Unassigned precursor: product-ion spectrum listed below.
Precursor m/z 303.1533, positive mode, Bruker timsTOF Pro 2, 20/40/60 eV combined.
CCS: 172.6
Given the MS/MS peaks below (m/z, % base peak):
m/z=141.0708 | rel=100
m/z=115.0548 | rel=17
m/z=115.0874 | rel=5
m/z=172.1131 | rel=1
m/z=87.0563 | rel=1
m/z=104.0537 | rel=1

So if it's [M+H]+, the molecule itself is 303.1533 - 1.0073 = 302.1460 Da.
Q: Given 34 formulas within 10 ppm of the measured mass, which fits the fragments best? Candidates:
C14H23FN2O2S -1.3 ppm, 100%
C17H22N2OS +2.4 ppm, 100%
C7H20F2N8OS +3.8 ppm, 100%
Candidate C17H22N2OS preferred (+2.4 ppm, RDBE 8); candidates such as C14H23FN2O2S achieve the same coverage only with more heteroatom kinds.
Can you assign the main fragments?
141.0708 C11H9+, loss of C6H14N2OS
115.0874 C5H11N2O+, loss of C12H12S
Fragment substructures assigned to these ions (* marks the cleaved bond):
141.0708 *Cc1cccc2ccccc12
Note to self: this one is CSCCC(N)C(=O)N(C)Cc1cccc2ccccc12, C17H22N2OS.
